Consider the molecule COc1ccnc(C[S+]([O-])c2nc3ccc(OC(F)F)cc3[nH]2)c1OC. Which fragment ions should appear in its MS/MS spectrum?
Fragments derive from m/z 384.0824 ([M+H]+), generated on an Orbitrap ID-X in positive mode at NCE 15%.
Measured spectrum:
tall (over 30%) at m/z 153.0784 [C8H11NO2+] 200.0375 [C8H10NO3S+].
medium (5 to 30%) at m/z 138.0549 [C7H8NO2+].
short (up to 5%) at m/z 168.0656 170.0812 384.0823 [C16H16F2N3O4S+].
